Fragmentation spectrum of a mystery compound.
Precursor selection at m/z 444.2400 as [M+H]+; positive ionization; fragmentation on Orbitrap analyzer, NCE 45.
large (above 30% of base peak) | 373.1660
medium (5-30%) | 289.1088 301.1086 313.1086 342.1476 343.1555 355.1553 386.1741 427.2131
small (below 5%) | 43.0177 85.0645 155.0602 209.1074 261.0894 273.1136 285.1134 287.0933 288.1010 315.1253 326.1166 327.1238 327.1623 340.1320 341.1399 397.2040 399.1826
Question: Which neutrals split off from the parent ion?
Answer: H3N (ammonia) to 427.2131
Question: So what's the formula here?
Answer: C26H29N5O2
Question: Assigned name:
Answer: Crenolanib
Question: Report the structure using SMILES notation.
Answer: CC1(COc2ccc3c(c2)ncn3-c2ccc3cccc(N4CCC(N)CC4)c3n2)COC1
